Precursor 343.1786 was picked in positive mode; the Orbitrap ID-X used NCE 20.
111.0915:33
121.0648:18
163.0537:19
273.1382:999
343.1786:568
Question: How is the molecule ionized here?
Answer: [M+H]+
Question: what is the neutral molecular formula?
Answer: C15H26N4O3S
Question: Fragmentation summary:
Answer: 273.1382 C11H21N4O2S+; 111.0915 C6H11N2+
Question: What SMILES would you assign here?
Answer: CCn1cc(S(=O)(=O)N2CCCN(C(=O)C(C)C)CC2)nc1C
Question: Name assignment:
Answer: 1-{4-[(1-ethyl-2-methyl-1H-imidazol-4-yl)sulfonyl]-1,4-diazepan-1-yl}-2-methylpropan-1-one
